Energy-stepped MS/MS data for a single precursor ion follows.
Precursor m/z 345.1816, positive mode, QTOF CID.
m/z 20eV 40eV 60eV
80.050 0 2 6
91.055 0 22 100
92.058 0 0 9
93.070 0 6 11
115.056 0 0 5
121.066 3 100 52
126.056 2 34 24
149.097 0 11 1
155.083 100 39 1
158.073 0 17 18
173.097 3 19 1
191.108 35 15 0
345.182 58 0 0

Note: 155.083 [C7H11N2O2+] is the top peak at low CE, replaced by 91.055 [C7H7+] once the energy is high.
- Which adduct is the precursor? [M+H]+
- Formula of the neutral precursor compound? C19H24N2O4
- SMILES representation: COc1ccccc1CC(C)CC(=O)N1CC(c2cc(CO)on2)C1
- Which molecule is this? 1-{3-[5-(hydroxymethyl)-1,2-oxazol-3-yl]azetidin-1-yl}-4-(2-methoxyphenyl)-3-methylbutan-1-one
